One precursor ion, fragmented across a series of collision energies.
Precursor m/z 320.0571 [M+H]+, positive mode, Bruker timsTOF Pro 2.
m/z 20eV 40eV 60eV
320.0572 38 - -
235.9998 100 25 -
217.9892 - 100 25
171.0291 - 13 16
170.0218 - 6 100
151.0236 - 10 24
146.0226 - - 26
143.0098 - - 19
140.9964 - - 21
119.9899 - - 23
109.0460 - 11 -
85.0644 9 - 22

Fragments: 217.9892 C8H3F3NOS+; 170.0218 C8H3F3N+; 143.0098 C7H2F3+; 119.9899 C6H2NS+; 85.0644 C5H9O+
Formula: C13H12F3NO3S
Name: 4-[(oxolan-2-yl)methanesulfonyl]-2-(trifluoromethyl)benzonitrile
Smiles: N#Cc1ccc(S(=O)(=O)CC2CCCO2)cc1C(F)(F)F
